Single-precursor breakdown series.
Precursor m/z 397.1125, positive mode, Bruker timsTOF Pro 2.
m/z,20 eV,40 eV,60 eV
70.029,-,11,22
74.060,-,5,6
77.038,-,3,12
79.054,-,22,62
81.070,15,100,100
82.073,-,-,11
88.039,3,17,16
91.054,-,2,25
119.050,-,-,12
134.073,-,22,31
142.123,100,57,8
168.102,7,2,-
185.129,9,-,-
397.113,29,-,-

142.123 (C8H16NO+) dominates at low energy and 81.070 (C6H9+) at high energy.
ADDUCT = [M+H]+
FRAGMENTS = 142.123 C8H16NO+; 134.073 C9H10O+; 119.050 C8H7O+; 91.054 C7H7+; 88.039 C3H6NO2+; 81.070 C6H9+; 79.054 C6H7+; 77.038 C6H5+
FORMULA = C18H25BrN2O3
SMILES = COCC(NC(=O)N1CCOCC2(CCC2)C1)c1cccc(Br)c1
